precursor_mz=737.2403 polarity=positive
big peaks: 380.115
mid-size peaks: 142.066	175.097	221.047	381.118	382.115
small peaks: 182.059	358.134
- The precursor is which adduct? [2M+Na]+
- Candidate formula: C17H19N5O2S
- What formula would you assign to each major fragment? 380.115 C17H19N5NaO2S+; 221.047 C7H10N4NaOS+; 142.066 C10H8N+
- SMILES: c12nc(C)nn1CCCC2NS(=O)(=O)Cc1cccc2cccnc12
- What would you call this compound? N-{2-methyl-5H,6H,7H,8H-[1,2,4]triazolo[1,5-a]pyridin-8-yl}-1-(quinolin-8-yl)methanesulfonamide
- MS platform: Bruker timsTOF Pro 2
- Which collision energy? 20/40/60 eV combined
- Collision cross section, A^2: 253.7
